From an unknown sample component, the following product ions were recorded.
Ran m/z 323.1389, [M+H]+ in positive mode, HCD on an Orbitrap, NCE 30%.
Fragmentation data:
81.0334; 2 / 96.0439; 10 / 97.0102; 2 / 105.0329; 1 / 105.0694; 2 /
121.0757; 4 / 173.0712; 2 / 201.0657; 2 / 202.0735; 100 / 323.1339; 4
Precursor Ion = C19H19N2O3+
Formula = C19H18N2O3
Rdbe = 12
Smiles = c1(NC(C)=O)ccc(NC(=O)c2oc3ccc(C)cc3c2C)cc1
